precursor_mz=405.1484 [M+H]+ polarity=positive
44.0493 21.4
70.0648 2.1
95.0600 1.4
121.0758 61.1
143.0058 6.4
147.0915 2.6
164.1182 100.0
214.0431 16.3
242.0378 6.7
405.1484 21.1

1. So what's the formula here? C20H22ClFN4O2
2. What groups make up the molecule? amide, benzene ring, pyridine, piperazine, aryl fluoride, aryl chloride
3. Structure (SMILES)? CC(NC(=O)Cc1c(F)cccc1Cl)C(=O)N1CCN(c2ccccn2)CC1
4. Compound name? 2-(2-CHLORO-6-FLUOROPHENYL)-N-{1-OXO-1-[4-(PYRIDIN-2-YL)PIPERAZIN-1-YL]PROPAN-2-YL}ACETAMIDE
5. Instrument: Orbitrap ID-X
6. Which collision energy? stepped or merged NCE 20/30/60
